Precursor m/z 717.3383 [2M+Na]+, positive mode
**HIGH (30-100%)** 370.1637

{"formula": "C20H21N5O", "rdbe": "13", "instrument": "Bruker timsTOF Pro 2", "collision_energy": "40 eV", "ccs": "290.0"}
